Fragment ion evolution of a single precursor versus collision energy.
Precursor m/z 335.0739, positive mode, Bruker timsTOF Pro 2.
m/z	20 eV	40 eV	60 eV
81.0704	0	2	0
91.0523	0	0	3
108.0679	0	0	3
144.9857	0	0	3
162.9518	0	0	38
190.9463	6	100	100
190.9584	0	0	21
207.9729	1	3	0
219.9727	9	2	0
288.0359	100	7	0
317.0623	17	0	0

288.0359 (C13H13Cl2FNO+) is most intense at low collision energy but is overtaken by 190.9463 (C7H2Cl2FO+) at high collision energy.
- Which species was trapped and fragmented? [M+H]+
- Can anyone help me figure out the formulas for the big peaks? 317.0623 C14H16Cl2FN2O+, 288.0359 C13H13Cl2FNO+, 190.9463 C7H2Cl2FO+, 162.9518 C6H2Cl2F+
- Chemical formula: C14H17Cl2FN2O2
- Compound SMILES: NCCC1(O)CCN(C(=O)c2cc(F)c(Cl)cc2Cl)CC1
